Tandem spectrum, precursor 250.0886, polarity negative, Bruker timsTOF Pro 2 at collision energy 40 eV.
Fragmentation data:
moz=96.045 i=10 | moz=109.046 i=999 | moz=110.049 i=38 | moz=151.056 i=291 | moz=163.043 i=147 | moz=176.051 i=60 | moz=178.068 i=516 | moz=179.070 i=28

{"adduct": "[M-H]-", "candidate_formulas": "C13H14FNO3 (+0.4 ppm), C9H13N7S (+2.2 ppm), C7H15FN5O2P (+4.5 ppm), C8H18ClN5S (-5.0 ppm), C8H14F5NO2 (+5.6 ppm); 16 CHNOPSFCl formulas within 10 ppm", "formula": "C13H14FNO3", "precursor_ion": "C13H13FNO3-", "smiles": "Cc1cc(C(=O)NC2(C(=O)O)CCC2)ccc1F"}
